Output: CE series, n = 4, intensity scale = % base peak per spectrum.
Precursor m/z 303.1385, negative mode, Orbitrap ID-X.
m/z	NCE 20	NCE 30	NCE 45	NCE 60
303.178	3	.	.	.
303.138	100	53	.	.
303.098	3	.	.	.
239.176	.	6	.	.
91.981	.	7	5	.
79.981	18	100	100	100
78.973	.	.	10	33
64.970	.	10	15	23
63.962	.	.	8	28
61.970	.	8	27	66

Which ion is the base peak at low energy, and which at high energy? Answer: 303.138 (C13H23N2O4S-) and 79.981 (H2NO2S-), respectively.
Adduct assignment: [M-H]-. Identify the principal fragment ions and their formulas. 79.981 H2NO2S-, 78.973 HNO2S-, 64.970 HO2S-, 63.962 O2S-, 61.970 NOS-. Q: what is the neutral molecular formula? C13H24N2O4S. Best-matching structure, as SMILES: C1(COC)(C(=O)N2CC(C)C(CS(N)(=O)=O)C2)CCC1. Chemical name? rac-[(3R,4R)-1-[1-(methoxymethyl)cyclobutanecarbonyl]-4-methylpyrrolidin-3-yl]methanesulfonamide.
